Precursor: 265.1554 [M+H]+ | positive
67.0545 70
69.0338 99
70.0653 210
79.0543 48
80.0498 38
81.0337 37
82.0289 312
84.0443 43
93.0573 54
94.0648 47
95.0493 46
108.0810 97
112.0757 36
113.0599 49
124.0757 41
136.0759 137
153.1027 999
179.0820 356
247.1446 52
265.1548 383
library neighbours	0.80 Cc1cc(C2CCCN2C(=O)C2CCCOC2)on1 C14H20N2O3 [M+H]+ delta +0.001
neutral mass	264.1474
formula	C14H20N2O3
diagnostic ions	70.0653 = pyrrolinium (proline/pyrrolidine immonium)
smiles	Cc1cc(C2CCCN2C(=O)C2CCOC2C)on1
name	3-methyl-5-[1-(2-methyloxolane-3-carbonyl)pyrrolidin-2-yl]-1,2-oxazole
instrument	Bruker timsTOF Pro 2
collision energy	stepped 20/40/60 eV
ccs	158.5
